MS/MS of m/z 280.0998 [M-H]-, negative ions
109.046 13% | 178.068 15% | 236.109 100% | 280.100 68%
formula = C14H16FNO4
precursor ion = C14H15FNO4-
smiles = Cc1cc(C(=O)N2CCOCC2CC(=O)O)ccc1F
instrument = Bruker timsTOF Pro 2
collision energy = stepped 20/40/60 eV
ccs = 164.3
